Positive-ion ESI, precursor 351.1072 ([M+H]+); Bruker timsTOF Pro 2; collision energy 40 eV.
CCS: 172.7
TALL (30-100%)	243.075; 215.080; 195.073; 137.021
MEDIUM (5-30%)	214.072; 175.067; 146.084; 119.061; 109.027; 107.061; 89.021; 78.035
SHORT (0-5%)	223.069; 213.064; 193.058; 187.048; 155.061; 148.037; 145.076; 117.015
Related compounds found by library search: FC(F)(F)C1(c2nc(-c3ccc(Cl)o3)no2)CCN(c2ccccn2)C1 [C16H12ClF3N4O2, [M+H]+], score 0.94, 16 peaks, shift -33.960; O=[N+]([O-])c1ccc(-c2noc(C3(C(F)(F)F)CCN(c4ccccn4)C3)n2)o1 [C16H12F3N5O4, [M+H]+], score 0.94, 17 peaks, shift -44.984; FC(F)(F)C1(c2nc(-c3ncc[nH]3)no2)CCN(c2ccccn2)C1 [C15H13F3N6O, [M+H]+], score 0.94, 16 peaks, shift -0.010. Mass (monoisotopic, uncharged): 350.0991. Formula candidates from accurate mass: C12H19ClN4O6 (+1.7 ppm), C16H13F3N4O2 (+2.5 ppm), C12H18F4O7 (+3.0 ppm), C13H26Cl2FO3P (+5.3 ppm); 106 CHNOPSFCl formulas within 10 ppm. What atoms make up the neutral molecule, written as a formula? C16H13F3N4O2. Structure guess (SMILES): c1ccoc1-c1noc(C2(C(F)(F)F)CCN(c3ccccn3)C2)n1.
